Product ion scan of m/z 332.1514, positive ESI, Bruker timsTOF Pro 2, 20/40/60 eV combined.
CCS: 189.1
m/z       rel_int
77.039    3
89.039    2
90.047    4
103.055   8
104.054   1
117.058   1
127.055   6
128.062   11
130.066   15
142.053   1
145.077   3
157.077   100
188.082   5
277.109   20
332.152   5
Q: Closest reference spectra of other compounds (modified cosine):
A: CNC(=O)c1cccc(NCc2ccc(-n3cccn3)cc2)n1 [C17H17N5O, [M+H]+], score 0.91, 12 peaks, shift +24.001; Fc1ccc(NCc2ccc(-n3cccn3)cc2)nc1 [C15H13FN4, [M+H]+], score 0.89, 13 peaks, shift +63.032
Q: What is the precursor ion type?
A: [M+H]+
Q: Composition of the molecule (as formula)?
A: C19H17N5O
Q: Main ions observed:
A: 277.109 C16H13N4O+, 188.082 C10H10N3O+, 157.077 C10H9N2+, 90.047 C7H6+, 77.039 C6H5+
Q: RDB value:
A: 14
Q: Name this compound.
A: N-(prop-2-yn-1-yl)-6-({[4-(1H-pyrazol-1-yl)phenyl]methyl}amino)pyridine-3-carboxamide
Q: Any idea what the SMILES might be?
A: C#CCNC(=O)c1ccc(NCc2ccc(-n3cccn3)cc2)nc1
